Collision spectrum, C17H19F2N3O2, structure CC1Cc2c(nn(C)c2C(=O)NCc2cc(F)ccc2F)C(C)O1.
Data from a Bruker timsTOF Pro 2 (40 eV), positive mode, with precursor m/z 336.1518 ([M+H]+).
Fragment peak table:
strong (>30%): 127.0364
medium (5-30%): 95.0616 121.0770 123.0926 149.0719 292.1263 336.1525
weak (<5%): 151.0871
CCS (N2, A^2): 180.7
